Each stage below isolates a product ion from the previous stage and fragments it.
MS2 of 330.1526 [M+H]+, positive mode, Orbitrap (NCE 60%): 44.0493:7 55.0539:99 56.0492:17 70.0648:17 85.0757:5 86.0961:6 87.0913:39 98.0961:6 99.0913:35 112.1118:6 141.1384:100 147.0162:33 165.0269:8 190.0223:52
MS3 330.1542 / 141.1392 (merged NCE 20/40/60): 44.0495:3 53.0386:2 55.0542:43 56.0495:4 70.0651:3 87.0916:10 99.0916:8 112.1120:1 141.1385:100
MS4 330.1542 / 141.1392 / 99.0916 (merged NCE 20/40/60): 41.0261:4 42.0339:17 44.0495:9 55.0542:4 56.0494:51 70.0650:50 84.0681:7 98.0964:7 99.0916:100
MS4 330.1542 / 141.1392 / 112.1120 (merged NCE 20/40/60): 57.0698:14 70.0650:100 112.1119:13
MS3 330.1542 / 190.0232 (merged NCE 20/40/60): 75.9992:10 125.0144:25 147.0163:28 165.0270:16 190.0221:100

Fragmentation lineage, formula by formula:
C14H19F3N5O+, minus C6H2F3N3O gives C8H17N2+, minus C3H6 gives C5H11N2+
C14H19F3N5O+, minus C6H2F3N3O gives C8H17N2+, minus CH3N gives C7H14N+
C14H19F3N5O+, minus C8H16N2 gives C6H3F3N3O+
formula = C14H18F3N5O
smiles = O=C(Nc1cc(C(F)(F)F)ncn1)N1CCN(C2CCC2)CC1
